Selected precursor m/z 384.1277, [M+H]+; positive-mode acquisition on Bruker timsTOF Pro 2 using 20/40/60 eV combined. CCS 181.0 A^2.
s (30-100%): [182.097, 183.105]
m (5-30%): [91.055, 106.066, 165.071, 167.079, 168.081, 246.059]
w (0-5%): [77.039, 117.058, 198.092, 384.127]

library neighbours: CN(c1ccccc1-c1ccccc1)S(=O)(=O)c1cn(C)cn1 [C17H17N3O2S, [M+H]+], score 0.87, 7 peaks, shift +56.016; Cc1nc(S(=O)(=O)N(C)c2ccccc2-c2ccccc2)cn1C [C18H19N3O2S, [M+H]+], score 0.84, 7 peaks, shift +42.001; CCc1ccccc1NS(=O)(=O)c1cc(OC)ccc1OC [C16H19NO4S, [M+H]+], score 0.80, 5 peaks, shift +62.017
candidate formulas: C15H24Cl2F5N (-0.5 ppm), C11H17ClF3N9O (+2.0 ppm), C12H26N5O3PS2 (-2.7 ppm), C21H21NO4S (+3.4 ppm); 124 CHNOPSFCl formulas within 10 ppm
formula: C21H21NO4S
precursor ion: C21H22NO4S+
groups: methoxy, aniline nitrogen, sulfonamide, benzene ring
smiles: COc1ccc(OC)c(S(=O)(=O)Nc2ccccc2Cc2ccccc2)c1
